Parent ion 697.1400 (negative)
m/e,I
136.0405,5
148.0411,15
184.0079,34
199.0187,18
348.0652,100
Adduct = [2M-H]-
Neutral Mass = 349.0732
Formula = C15H15N3O5S
Smiles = NC(=O)c1ccc(S(=O)(=O)NC(Cc2ccncc2)C(=O)O)cc1
Name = 2-(4-carbamoylbenzenesulfonamido)-3-(pyridin-4-yl)propanoic acid
Instrument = Bruker timsTOF Pro 2
Collision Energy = 40 eV
Ccs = 240.6
